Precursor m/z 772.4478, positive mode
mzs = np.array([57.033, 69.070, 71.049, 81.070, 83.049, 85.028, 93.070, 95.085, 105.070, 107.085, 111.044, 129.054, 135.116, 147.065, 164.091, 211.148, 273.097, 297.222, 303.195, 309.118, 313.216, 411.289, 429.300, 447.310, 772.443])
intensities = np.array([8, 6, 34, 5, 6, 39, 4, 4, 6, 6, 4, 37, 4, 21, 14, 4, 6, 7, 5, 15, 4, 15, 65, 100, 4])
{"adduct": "[M+NH4]+", "formula": "C39H62O14", "class": "Steroids and steroid derivatives", "groups": "ketone; alcohol; glycoside; steroid-type tetracycle", "name": "25(R)-3", "smiles": "CC1CCC2(OC1)OC1CC3C4CC(=O)C5CC(OC6OC(CO)C(O)C(O)C6OC6OC(C)C(O)C(O)C6O)CCC5(C)C4CCC3(C)C1(O)C2C", "instrument": "Orbitrap ID-X, MSn scans merged into one pseudo-MS2", "collision_energy": "merged NCE 15/20/40/60"}
